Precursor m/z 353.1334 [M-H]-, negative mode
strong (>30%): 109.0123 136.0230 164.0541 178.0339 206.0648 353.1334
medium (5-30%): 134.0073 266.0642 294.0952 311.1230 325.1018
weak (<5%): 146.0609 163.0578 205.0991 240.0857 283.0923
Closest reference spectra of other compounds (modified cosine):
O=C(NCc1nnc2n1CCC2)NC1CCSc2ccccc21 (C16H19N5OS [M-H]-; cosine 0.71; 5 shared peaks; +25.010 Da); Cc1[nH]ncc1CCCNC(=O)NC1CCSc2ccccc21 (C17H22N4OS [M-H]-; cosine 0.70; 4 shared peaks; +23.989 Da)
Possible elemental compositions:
C20H22N2O2S (+1.3 ppm), C10H20F2N8O2S (+2.5 ppm), C12H26N4O4S2 (+3.2 ppm), C22H23ClO2 (+5.7 ppm), C21H23O3P (+6.2 ppm); 77 CHNOPSFCl formulas within 10 ppm
Which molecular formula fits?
C20H22N2O2S
Anyone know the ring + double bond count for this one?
11
Functional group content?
amide, thioether, benzene ring
Identify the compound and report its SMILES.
CC(=O)NC(CC(=O)NC1CCSc2ccccc21)c1ccccc1
Can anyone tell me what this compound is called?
N-(3,4-dihydro-2H-1-benzothiopyran-4-yl)-3-acetamido-3-phenylpropanamide
Which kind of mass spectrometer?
Bruker timsTOF Pro 2
CE:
20/40/60 eV combined
CCS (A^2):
185.4
